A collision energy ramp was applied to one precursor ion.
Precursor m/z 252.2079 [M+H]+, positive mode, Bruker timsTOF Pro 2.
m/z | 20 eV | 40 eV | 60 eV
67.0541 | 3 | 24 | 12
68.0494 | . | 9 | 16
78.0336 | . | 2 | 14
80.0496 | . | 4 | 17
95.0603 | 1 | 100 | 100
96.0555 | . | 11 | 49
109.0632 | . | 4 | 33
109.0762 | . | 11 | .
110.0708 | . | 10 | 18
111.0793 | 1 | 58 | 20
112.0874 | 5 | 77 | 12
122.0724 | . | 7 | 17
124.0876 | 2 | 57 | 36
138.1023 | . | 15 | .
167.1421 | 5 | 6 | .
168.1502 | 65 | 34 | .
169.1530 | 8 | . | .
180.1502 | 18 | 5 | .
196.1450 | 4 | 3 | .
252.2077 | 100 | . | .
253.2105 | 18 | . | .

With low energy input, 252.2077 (C14H26N3O+) is the prominent product ion; with high energy input, 95.0603 (C5H7N2+) is.
Peak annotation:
180.1502 C10H18N3+, 168.1502 C9H18N3+, 138.1023 C7H12N3+, 124.0876 C6H10N3+, 122.0724 C6H8N3+, 112.0874 C5H10N3+, 110.0708 C5H8N3+, 109.0762 C6H9N2+
Formula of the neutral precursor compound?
C14H25N3O
Q: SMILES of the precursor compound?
CCc1c(NC2CCOCC2)cnn1CC(C)C
